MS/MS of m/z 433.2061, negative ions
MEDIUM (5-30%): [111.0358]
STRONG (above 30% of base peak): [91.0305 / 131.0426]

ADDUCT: [M+HCOO]-
FORMULA: C21H26F2N4O
FRAGMENTS: 131.0426 C5H5F2N2-; 111.0358 C5H4FN2-; 91.0305 C5H3N2-
SMILES: Cn1cc(C(=O)NCC2CN(Cc3ccccc3)CC23CCC3)c(C(F)F)n1
NAME: N-({6-benzyl-6-azaspiro[3.4]octan-8-yl}methyl)-3-(difluoromethyl)-1-methyl-1H-pyrazole-4-carboxamide
INSTRUMENT: Bruker timsTOF Pro 2
COLLISION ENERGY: 60 eV
CCS: 209.2
